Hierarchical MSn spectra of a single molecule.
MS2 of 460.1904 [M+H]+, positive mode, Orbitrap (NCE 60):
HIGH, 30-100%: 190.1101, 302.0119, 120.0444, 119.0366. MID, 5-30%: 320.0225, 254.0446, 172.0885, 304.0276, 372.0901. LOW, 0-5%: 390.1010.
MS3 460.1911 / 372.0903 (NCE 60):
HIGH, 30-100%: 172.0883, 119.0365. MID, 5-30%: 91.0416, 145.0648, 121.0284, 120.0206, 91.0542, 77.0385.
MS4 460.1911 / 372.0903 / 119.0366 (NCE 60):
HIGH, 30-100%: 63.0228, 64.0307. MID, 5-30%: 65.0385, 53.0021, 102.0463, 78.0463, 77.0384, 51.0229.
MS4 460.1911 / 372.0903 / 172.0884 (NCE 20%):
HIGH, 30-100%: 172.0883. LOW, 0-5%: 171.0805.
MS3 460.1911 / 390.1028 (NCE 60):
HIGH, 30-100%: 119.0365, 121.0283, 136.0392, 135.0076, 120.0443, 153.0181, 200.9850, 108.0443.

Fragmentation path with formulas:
C23H30N3O5S+, minus C4H12N2 gives C19H18NO5S+, minus C12H13O4S gives C7H5NO+
C23H30N3O5S+, minus C4H12N2 gives C19H18NO5S+, minus C7H6NO4S gives C12H12O+
C23H30N3O5S+, minus CH12NO2 gives C22H18N2O3S+
- What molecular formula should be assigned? C23H29N3O5S
- Elucidated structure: CC(C)CCOc1ccc(S(=O)(=O)Nc2ccc(C(=O)N3CCCC3)cc2)cc1C(N)=O
